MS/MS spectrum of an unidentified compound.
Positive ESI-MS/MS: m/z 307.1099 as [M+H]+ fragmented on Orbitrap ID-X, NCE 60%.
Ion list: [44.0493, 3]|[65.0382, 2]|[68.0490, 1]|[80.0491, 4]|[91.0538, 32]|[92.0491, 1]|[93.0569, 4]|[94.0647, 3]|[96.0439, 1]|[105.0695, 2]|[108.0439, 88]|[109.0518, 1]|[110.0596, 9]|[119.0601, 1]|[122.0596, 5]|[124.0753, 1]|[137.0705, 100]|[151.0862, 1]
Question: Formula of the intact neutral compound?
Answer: C15H18N2O3S
Question: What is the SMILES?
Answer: COc1ncccc1CN(C)S(=O)(=O)Cc1ccccc1
Question: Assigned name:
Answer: N-[(2-METHOXYPYRIDIN-3-YL)METHYL]-N-METHYL-1-PHENYLMETHANESULFONAMIDE
